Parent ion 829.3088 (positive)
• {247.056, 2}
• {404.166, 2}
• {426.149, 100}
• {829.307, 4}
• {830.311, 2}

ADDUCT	[2M+Na]+
NEUTRAL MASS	403.1595
FORMULA	C22H23F2NO4
SMILES	C(C(C)C(=O)OC)N(C(=O)c1ccc(-c2ccc(OC)cc2F)cc1F)C1CC1
NAME	methyl 3-(N-cyclopropyl-1-{2',3-difluoro-4'-methoxy-[1,1'-biphenyl]-4-yl}formamido)-2-methylpropanoate
INSTRUMENT	Bruker timsTOF Pro 2
COLLISION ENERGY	stepped 20/40/60 eV
CCS	277.4
